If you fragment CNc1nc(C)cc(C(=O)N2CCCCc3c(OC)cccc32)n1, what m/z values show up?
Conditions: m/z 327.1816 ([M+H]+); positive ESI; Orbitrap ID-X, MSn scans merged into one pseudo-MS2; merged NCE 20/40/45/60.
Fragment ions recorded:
moz = [254.1175,271.1440,95.0602,212.0707,238.0863,182.0600,239.0941,211.0992,154.0650,196.0756,81.0445,127.0541]
height = [100,47,31,29,21,19,19,18,16,9,8,8]
